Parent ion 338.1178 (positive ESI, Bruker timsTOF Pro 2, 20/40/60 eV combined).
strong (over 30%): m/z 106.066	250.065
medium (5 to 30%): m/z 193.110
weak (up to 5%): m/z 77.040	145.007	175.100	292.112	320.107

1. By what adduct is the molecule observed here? [M+H]+
2. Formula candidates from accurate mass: C18H18F3NS (-2.0 ppm), C15H19N3O4S (+2.7 ppm), C14H22Cl2FN3O (-5.6 ppm); 69 CHNOPSFCl formulas within 10 ppm
3. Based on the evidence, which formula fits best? C15H19N3O4S
4. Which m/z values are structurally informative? 77.040 = phenyl
5. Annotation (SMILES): CCC(Cc1ccc(NS(=O)(=O)c2ccn(C)n2)cc1)C(=O)O
